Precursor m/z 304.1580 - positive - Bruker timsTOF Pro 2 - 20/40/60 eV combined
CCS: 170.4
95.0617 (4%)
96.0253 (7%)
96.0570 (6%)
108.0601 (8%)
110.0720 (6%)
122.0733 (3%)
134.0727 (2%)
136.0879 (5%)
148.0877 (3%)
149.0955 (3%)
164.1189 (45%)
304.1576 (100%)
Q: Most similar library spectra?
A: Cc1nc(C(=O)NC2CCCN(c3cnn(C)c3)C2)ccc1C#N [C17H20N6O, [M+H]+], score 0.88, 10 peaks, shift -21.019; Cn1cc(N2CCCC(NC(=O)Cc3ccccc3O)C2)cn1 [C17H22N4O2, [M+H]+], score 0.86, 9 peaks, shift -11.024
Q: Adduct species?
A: [M+H]+
Q: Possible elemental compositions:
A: C15H18FN5O (+3.9 ppm), C16H27Cl2N (-4.4 ppm), C11H24ClF2N3O2 (-5.9 ppm), C10H18F5N5 (+8.2 ppm), C14H22FNO5 (+8.3 ppm); 21 CHNOPSFCl formulas within 10 ppm
Q: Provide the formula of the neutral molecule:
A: C15H18FN5O
Q: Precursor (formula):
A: C15H19FN5O+
Q: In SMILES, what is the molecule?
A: Cn1nccc1N1CCCC(NC(=O)c2ccc(F)cn2)C1
